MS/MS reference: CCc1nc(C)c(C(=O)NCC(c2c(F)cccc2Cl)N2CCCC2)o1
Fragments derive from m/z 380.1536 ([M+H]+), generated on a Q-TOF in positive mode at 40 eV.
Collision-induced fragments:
m=72.081 i=0.04; m=82.065 i=0.18; m=110.061 i=0.90; m=138.056 i=1.00; m=309.079 i=0.02
